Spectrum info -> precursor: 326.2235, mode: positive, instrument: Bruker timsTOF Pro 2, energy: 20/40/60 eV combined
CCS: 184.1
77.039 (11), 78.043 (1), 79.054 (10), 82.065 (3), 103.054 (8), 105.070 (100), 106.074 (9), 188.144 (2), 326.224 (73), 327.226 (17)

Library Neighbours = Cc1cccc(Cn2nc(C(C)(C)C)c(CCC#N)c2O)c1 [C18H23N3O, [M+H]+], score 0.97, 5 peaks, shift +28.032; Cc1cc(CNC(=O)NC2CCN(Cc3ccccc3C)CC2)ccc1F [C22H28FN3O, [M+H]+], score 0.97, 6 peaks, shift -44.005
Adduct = [M+H]+
Candidate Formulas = C17H28FN3O2 (-1.0 ppm), C12H29ClFN7 (+1.6 ppm), C20H27N3O (+2.5 ppm), C18H32NO2P (-2.6 ppm); 16 CHNOPSFCl formulas within 10 ppm
Formula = C20H27N3O
Precursor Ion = C20H28N3O+
Fragments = 105.070 C8H9+; 103.054 C8H7+; 82.065 C5H8N+; 79.054 C6H7+; 77.039 C6H5+
Diagnostic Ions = 77.039 = phenyl
Groups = amide, tertiary amine, nitrile, benzene ring, piperidine
Smiles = Cc1cccc(CN2CCC(NC(=O)C3(C#N)CCCC3)CC2)c1
